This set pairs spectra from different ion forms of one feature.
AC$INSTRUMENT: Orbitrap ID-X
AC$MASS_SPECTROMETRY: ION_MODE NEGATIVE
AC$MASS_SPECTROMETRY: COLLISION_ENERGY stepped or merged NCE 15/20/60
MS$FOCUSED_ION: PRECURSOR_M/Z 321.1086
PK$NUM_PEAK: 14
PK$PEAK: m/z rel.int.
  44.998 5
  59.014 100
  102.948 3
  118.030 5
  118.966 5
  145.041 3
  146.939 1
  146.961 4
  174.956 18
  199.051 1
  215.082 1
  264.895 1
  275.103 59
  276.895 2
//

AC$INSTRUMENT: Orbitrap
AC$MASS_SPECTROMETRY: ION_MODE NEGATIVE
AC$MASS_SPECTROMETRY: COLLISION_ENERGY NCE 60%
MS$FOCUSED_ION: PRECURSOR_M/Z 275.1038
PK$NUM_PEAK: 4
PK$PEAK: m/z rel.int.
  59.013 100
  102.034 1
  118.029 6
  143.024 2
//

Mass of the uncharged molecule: 276.1104 from 321.1086 as [M+HCOO]-, 276.1111 from 275.1038 as [M-H]-.
Question: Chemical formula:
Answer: C14H16N2O4
Question: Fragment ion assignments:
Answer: from the [M+HCOO]- precursor, 275.103 C14H15N2O4-; 145.041 C8H5N2O-; 118.030 C7H4NO-; 59.014 C2H3O2-; 44.998 CHO2-
Question: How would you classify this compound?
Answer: Benzopyrans / 1-benzopyrans
Question: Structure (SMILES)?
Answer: CC(=O)N(O)C1c2cc(C#N)ccc2OC(C)(C)C1O
